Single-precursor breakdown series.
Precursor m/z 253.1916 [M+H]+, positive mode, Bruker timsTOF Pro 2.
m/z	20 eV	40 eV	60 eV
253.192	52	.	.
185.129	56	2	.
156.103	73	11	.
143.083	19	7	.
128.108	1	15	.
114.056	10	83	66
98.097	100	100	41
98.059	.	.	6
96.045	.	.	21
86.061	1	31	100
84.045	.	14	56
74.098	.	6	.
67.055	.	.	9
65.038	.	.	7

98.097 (C6H12N+) is most intense at low collision energy but is overtaken by 86.061 (C4H8NO+) at high collision energy.
FRAGMENTS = 185.129 C9H17N2O2+; 156.103 C8H14NO2+; 143.083 C6H11N2O2+; 128.108 C7H14NO+; 114.056 C5H8NO2+; 98.097 C6H12N+; 96.045 C5H6NO+; 86.061 C4H8NO+
FORMULA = C14H24N2O2
SMILES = CC(C)N(C)C(=O)C1CC(=O)N(C2CCCC2)C1
